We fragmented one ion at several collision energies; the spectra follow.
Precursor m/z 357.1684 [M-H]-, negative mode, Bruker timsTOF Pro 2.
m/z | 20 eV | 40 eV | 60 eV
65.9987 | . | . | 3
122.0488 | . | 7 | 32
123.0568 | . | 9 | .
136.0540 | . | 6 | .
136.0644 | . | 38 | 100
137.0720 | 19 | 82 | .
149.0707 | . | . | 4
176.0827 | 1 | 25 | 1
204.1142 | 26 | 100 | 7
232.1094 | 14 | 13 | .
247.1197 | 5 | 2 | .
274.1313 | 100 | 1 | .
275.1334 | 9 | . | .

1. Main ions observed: 274.1313 C13H16N5O2-, 204.1142 C11H14N3O-, 176.0827 C9H10N3O-, 137.0720 C7H9N2O-
2. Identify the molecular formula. C17H22N6O3
3. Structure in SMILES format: CCc1cc(O)nc(CN2CCCC2c2nc(C(=O)NC3CC3)no2)n1
4. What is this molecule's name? N-cyclopropyl-5-{1-[(4-ethyl-6-hydroxypyrimidin-2-yl)methyl]pyrrolidin-2-yl}-1,2,4-oxadiazole-3-carboxamide
